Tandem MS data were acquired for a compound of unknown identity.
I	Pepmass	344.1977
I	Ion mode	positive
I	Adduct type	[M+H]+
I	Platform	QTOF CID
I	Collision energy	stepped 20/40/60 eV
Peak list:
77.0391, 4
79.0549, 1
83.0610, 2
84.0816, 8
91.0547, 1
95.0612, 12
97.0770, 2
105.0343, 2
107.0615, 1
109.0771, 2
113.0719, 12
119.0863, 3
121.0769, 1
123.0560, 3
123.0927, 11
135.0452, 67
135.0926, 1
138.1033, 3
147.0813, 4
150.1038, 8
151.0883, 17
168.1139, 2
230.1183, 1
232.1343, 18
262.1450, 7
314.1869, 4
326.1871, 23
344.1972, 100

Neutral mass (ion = [M+H]+): 344.1977 - 1.0073 = 343.1904 Da.
We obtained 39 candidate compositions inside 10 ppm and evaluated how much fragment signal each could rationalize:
C12H25N9OS +0.4 ppm, 100%
C19H25N3O3 +2.4 ppm, 100%
C14H26ClN7O +4.9 ppm, 100%
Equal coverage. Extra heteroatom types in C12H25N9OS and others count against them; C19H25N3O3 stands (+2.4 ppm, RDBE 9).
Here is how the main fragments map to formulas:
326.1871 C19H24N3O2+, loss of water (H2O)
232.1343 C14H18NO2+, loss of C5H8N2O
151.0883 C8H11N2O+, loss of C11H15NO2
135.0452 C8H7O2+, loss of C11H19N3O; methylenedioxybenzyl or methoxybenzoyl
95.0612 C5H7N2+, loss of C14H19NO3
These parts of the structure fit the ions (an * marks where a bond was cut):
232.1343 *CCC(*)NC(C)CCc1ccc2c(c1)OCO2
151.0883 *C1CCOC1c1nccn1C
135.0452 *Cc1ccc2c(c1)OCO2
95.0612 *C(*)c1nccn1C
We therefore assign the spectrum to CC(CCc1ccc2c(c1)OCO2)NC1CCOC1c1nccn1C, a compound of formula C19H25N3O3.
